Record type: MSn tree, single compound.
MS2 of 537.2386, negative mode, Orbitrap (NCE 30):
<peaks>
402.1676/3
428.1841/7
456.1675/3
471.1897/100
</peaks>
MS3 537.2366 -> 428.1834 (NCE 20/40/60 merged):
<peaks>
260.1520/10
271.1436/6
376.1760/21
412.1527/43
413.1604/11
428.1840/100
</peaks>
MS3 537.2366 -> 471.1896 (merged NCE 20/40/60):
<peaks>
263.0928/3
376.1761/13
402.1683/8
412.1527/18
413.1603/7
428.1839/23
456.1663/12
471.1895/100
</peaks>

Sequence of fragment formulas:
C28H34ClN6O3- -(C6H7NO)-> C22H27ClN5O2-
C28H34ClN6O3- -(C5H6)-> C23H28ClN6O3-
ADDUCT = [M-H]-
FORMULA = C28H35ClN6O3
SMILES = C1=CC2CC1C(Nc1nc(Nc3ccc4c(c3OC)CCC(N3CCOCC3)CC4)ncc1Cl)C2C(N)=O
